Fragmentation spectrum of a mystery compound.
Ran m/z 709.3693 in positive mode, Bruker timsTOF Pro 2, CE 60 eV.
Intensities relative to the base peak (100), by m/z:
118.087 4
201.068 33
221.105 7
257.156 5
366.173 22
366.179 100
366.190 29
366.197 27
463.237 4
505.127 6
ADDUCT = [2M+Na]+
FORMULA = C19H25N3O3
SMILES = Cc1c(C(C)(C)C)nn(-c2ccccc2)c1NC(=O)C1COCCO1
